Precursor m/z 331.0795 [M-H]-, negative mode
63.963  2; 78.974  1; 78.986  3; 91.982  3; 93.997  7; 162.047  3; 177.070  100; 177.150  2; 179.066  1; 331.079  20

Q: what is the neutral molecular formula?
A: C13H20N2O4S2
Q: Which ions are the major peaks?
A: 177.070 C6H13N2O2S-, 162.047 C5H10N2O2S-, 93.997 CH4NO2S-, 91.982 CH2NO2S-, 78.986 CH3O2S-
Q: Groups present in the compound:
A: sulfonamide, benzene ring, piperidine
Q: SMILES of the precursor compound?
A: CS(=O)(=O)NC1CCCN(S(=O)(=O)Cc2ccccc2)C1
Q: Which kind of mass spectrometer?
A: Bruker timsTOF Pro 2
Q: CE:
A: stepped 20/40/60 eV
Q: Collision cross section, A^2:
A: 169.3
